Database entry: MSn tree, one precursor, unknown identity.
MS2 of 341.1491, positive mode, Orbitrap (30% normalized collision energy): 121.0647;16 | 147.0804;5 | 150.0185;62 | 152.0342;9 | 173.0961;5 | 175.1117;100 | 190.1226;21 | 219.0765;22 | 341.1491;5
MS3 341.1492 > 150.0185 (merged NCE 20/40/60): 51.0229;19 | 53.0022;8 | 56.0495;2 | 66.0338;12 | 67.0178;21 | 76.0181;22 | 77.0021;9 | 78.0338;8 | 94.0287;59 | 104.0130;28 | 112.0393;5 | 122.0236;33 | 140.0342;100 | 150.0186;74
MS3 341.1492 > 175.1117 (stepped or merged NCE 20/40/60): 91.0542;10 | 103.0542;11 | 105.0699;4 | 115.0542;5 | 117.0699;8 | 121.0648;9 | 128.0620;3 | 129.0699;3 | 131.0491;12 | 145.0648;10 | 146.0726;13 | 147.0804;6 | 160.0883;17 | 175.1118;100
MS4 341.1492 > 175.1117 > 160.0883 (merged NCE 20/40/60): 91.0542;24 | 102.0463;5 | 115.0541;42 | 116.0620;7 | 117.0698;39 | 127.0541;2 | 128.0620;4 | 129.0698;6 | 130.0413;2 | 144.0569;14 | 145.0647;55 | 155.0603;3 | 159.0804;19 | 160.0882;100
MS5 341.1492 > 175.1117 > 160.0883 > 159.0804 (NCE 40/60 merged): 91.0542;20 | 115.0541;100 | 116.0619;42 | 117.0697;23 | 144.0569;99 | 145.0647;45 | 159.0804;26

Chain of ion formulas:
C19H21N2O4+ -(C12H17NO)-> C7H4NO3+
C19H21N2O4+ -(C7H6N2O3)-> C12H15O+ -(CH3)-> C11H12O+ -(H)-> C11H11O+
Precursor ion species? [M+H]+
What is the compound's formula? C19H20N2O4
Structure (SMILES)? COc1cccc(CC2CCCN2C(=O)c2cncc(C(=O)O)c2)c1
